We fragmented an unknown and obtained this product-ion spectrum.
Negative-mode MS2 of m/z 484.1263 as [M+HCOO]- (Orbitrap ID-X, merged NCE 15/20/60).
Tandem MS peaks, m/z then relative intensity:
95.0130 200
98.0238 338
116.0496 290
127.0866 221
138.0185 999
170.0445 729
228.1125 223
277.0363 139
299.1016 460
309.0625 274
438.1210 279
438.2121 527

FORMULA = C23H22ClN3O4
CLASS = Hybrid peptides
SMILES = Clc1ccccc1N1CC(C(=O)NC(Cc2c[nH]c3ccccc23)C(=O)OC)CC1=O
